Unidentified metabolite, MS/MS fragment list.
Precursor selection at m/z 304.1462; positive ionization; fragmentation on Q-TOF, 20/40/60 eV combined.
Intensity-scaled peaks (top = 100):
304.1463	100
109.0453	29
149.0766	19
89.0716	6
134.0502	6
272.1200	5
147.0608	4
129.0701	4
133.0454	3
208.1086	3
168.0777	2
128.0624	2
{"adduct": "[M+H]+", "formula": "C16H18FN3O2", "name": "6-[2-(4-fluorophenyl)pyrrolidin-1-yl]-2-(methoxymethyl)pyrimidin-4-ol", "smiles": "c1(F)ccc(C2CCCN2c2cc(O)nc(COC)n2)cc1"}
